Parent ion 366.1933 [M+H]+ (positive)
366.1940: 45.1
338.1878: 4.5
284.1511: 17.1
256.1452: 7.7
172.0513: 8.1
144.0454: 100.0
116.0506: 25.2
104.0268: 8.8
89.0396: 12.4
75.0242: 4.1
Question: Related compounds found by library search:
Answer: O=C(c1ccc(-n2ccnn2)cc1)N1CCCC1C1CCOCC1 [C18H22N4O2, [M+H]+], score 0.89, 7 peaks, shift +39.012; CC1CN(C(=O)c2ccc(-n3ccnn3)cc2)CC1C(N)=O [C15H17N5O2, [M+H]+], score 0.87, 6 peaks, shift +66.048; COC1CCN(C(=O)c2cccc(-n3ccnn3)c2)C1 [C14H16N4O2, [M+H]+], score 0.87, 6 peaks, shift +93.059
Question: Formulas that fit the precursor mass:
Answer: C20H23N5O2 (+2.3 ppm), C15H29FN3O4P (-5.3 ppm), C14H28ClN5O4 (+8.3 ppm); 40 CHNOPSFCl formulas within 10 ppm
Question: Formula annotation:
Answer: C20H23N5O2
Question: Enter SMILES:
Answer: O=C(c1ccc(-n2ccnn2)cc1)N1CC2CN(C(=O)C3CCC3)CC2C1
Question: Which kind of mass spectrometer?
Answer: Bruker timsTOF Pro 2
Question: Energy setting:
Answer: 20/40/60 eV combined
Question: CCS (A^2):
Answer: 190.6
